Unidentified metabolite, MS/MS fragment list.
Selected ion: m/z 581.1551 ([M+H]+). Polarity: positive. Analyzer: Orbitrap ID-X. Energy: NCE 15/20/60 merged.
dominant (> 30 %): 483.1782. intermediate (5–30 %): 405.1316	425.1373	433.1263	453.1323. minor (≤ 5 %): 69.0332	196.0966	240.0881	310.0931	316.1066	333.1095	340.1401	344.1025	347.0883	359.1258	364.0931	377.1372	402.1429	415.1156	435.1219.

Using [M+H]+, the arithmetic 581.1551 - 1.0073 gives 580.1478 Da for M.
Mass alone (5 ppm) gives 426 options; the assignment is C23H26FN6O9P, error -0.8 ppm, RDBE 14.
Consistent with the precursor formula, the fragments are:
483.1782 C23H24FN6O5+, loss of phosphoric acid (H3O4P)
240.0881 C12H10N5O+, loss of C11H17FNO8P
Which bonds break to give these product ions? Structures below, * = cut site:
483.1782 *CN1C(=O)C(C)(C)Oc2ccc(Nc3nc(Nc4cc(OC)c(OC)c(OC)c4)ncc3F)nc21
Chemical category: Benzene and substituted derivatives / Aniline and substituted anilines
Everything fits Fostamatinib, C23H26FN6O9P, SMILES COc1cc(Nc2ncc(F)c(Nc3ccc4c(n3)N(COP(=O)(O)O)C(=O)C(C)(C)O4)n2)cc(OC)c1OC.
